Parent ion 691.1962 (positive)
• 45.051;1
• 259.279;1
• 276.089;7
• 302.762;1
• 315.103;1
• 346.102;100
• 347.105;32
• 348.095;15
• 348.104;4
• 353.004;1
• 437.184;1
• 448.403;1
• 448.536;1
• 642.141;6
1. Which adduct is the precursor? [2M+H]+
2. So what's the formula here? C17H16FN3O2S
3. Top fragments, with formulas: 346.102 C17H17FN3O2S+
4. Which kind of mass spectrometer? Bruker timsTOF Pro 2
5. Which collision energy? 20 eV
6. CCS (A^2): 238.6
